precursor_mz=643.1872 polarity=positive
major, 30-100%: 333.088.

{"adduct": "[2M+Na]+", "neutral_mass": "310.0987", "formula": "C14H18N2O4S", "rdbe": "7", "instrument": "Bruker timsTOF Pro 2", "collision_energy": "20 eV", "ccs": "232.3"}
